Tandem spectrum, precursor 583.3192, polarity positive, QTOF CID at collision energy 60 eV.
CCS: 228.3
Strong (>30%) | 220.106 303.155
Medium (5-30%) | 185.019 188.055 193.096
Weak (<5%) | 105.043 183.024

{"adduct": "[2M+Na]+", "formula": "C12H20N6O2", "precursor_ion": "C24H40N12NaO4+", "fragments": "193.096 C8H14N2NaO2+, 188.055 C6H7N5NaO+, 105.043 C4H6N2Na+", "smiles": "CC1COCCCN1C(=O)NCc1nnnn1C1CC1"}
